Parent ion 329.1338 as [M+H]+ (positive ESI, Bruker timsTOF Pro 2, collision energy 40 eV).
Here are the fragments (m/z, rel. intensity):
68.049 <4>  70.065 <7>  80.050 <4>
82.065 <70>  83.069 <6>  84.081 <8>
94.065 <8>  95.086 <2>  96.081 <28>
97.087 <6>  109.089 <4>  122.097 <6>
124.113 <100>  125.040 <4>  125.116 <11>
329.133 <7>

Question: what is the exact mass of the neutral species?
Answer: 328.1257
Question: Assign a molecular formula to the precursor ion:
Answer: C15H22FN2O3S+
Question: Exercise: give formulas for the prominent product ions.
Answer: 124.113 C8H14N+; 96.081 C6H10N+; 82.065 C5H8N+
Question: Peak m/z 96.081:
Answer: C6H10N+
Question: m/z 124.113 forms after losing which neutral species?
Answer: C7H8FNO3S
Question: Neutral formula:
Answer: C15H21FN2O3S
Question: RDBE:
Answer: 6
Question: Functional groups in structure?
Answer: methoxy; tertiary amine; sulfonamide; benzene ring; piperidine; aryl fluoride
Question: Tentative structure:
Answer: C=CCN1CCC(NS(=O)(=O)c2ccc(F)c(OC)c2)CC1
Question: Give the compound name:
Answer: 4-fluoro-3-methoxy-N-[1-(prop-2-en-1-yl)piperidin-4-yl]benzene-1-sulfonamide
